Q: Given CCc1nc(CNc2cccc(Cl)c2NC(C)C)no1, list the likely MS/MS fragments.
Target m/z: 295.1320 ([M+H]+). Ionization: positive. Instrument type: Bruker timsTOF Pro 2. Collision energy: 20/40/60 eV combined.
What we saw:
m/z | norm. int. | Annotation
92.0495 | 21 | C6H6N+
93.0572 | 54 | 
128.0264 | 39 | C6H7ClN+
153.0219 | 34 | C7H6ClN2+
155.0374 | 100 | C7H8ClN2+
180.0330 | 23 | C8H7ClN3+
197.0833 | 87 | C10H14ClN2+
203.1295 | 20 | C11H15N4+
295.1319 | 18 | C14H20ClN4O+
CCS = 164.7
